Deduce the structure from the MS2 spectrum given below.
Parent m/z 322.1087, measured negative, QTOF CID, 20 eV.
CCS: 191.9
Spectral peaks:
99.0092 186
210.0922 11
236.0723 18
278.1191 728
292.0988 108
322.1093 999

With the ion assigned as [M-H]-, the free molecule has mass 322.1087 + 1.0073 = 323.1160.
Exam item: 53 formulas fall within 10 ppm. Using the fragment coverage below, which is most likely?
C19H17NO4 +0.7 ppm, 100%
C12H17N7O2S -1.4 ppm, 100%
C9H15F2N7O4 +1.9 ppm, 100%
C13H23Cl2N3O2 -2.3 ppm, 100%
Fragment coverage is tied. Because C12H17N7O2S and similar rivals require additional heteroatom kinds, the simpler C19H17NO4 is chosen (+0.7 ppm; RDBE 12).
Major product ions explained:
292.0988 C18H14NO3-, loss of formaldehyde (CH2O)
278.1191 C18H16NO2-, loss of carbon dioxide (CO2)
99.0092 C4H3O3-, loss of C15H13NO
These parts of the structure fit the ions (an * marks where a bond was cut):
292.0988 *Cc1cc(-c2cccc(N3CC(C(=O)O)CC3=O)c2)ccc1*
278.1191 *C1CC(=O)N(c2cccc(-c3ccc4c(c3)CCO4)c2)C1
99.0092 *C(=O)CC(*)C(=O)O
Annotation: O=C(O)C1CC(=O)N(c2cccc(-c3ccc4c(c3)CCO4)c2)C1, C19H17NO4
